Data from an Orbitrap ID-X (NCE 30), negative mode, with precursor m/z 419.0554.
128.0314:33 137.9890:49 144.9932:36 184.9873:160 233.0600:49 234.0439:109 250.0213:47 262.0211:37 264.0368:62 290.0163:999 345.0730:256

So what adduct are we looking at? [M-H]-
Candidate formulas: C21H19Cl2FN2S (-0.8 ppm), C19H15ClF2N4OS (+0.9 ppm), C13H16F4N2O7S (+3.0 ppm); 152 CHNOPSFCl formulas within 5 ppm
Deduce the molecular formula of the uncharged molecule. C19H15ClF2N4OS
Can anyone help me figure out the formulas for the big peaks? 290.0163 C13H9ClN3OS-, 264.0368 C12H11ClN3S-, 262.0211 C12H9ClN3S-, 250.0213 C11H9ClN3S-, 184.9873 C8H3F2OS-
rdbe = 13
functional_groups: amide; thioether; benzene ring; pyrimidine; aryl fluoride; aryl chloride
Output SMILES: O=C(CSc1cc(NCc2ccc(Cl)cc2)ncn1)Nc1cc(F)ccc1F
